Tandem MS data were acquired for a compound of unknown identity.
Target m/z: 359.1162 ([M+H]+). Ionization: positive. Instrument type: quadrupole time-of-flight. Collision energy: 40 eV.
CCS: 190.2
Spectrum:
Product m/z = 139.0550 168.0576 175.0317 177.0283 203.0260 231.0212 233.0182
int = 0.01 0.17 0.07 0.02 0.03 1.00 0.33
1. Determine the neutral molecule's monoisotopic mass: 358.1084
2. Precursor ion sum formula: C19H20ClN2O3+
3. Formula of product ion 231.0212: C13H8ClO2+
4. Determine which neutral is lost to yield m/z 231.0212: C6H12N2O
5. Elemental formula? C19H19ClN2O3
6. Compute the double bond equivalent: 11
7. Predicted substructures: amide, benzene ring, pyrrolidine, aryl chloride
8. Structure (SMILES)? NC(=O)CC1CCN(C(=O)c2ccc(Oc3cccc(Cl)c3)cc2)C1
